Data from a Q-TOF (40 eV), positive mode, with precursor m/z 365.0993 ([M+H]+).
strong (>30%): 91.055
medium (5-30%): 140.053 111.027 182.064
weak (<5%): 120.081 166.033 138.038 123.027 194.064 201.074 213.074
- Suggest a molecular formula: C17H20N2O3S2
- Diagnostic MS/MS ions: 91.055 = benzyl/tropylium
- Tentative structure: O=C(CCNS(=O)(=O)Cc1ccccc1)N1CCc2sccc2C1
